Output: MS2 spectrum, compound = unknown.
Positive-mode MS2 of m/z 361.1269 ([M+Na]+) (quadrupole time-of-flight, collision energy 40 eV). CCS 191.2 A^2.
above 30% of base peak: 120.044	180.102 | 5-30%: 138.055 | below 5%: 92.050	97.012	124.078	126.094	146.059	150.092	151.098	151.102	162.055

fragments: 180.102 C10H14NO2+; 138.055 C7H8NO2+; 120.044 C7H6NO+
formula: C18H18N4O3
rdbe: 12
smiles: CC(C)C(NC(=O)c1ccc2c(c1)OCO2)c1nnc2ccccn12
